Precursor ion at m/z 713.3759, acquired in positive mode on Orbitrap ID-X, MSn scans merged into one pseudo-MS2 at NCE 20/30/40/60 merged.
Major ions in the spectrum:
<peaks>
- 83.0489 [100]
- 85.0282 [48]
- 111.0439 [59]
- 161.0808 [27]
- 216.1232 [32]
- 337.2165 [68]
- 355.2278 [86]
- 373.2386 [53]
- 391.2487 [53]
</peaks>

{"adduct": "[M+H]+", "formula": "C36H56O14", "fragments": "355.2278 C23H31O3+, 337.2165 C23H29O2+, 83.0489 C5H7O+", "smiles": "COC1C(O)C(C)OC(OC2C(CO)OC(OC3CC(O)C4(C)C(CCC5C4CCC4(C)C(C6=CC(=O)OC6)CCC54O)C3)C(O)C2O)C1O"}
